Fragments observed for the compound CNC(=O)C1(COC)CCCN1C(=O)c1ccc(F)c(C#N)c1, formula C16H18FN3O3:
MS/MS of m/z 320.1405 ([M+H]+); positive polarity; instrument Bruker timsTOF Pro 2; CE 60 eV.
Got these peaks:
**WEAK (≤ 5 %)** 82.0642 93.0139 98.0593 99.0104
**MEDIUM (5–30 %)** 100.0181
**STRONG (> 30 %)** 120.0247 148.0196 148.0309
